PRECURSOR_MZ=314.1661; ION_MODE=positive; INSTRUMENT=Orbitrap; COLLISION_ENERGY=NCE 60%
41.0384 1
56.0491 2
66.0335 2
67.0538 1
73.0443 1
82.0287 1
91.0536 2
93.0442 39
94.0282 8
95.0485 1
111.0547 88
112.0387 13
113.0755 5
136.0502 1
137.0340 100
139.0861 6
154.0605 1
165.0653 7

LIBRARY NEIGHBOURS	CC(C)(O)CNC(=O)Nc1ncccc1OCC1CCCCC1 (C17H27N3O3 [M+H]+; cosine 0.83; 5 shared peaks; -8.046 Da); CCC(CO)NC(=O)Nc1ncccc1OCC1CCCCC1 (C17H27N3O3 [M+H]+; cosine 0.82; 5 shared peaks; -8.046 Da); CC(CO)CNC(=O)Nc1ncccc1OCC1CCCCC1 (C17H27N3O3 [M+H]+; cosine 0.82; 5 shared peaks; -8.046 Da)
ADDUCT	[M+H]+
NEUTRAL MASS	313.1602
CANDIDATE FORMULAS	C8H18F3N9O (+0.6 ppm), C13H20F5N3 (+3.5 ppm), C15H21F2N3O2 (-4.3 ppm); 14 CHNOPSFCl formulas within 5 ppm
FORMULA	C15H21F2N3O2
FRAGMENTS	165.0653 C8H9N2O2+, 139.0861 C7H11N2O+, 137.0340 C6H5N2O2+, 113.0755 C7H10F+, 111.0547 C5H7N2O+, 94.0282 C5H4NO+, 93.0442 C5H5N2+
RDBE	6
GROUPS	urea; pyridine
SMILES	CCOc1cccc(NC(=O)NC2(C)CCC(F)(F)CC2)n1
